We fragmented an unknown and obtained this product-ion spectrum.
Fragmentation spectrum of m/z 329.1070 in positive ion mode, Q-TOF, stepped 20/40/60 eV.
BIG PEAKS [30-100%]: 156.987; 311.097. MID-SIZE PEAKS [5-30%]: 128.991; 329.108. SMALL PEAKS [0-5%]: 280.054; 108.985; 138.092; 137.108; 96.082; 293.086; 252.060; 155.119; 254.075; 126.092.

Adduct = [M+H]+
Precursor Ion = C15H19ClFN2O3+
Fragments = 311.097 C15H17ClFN2O2+, 280.054 C14H12ClFNO2+, 156.987 C7H3ClFO+, 128.991 C6H3ClF+
Neutral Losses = H2O (water) to 311.097
Formula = C15H18ClFN2O3
Rdbe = 7
Groups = amide, alcohol, benzene ring, piperidine, aryl fluoride, aryl chloride
Smiles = CNC(=O)CC1(O)CCCN(C(=O)c2ccc(F)cc2Cl)C1
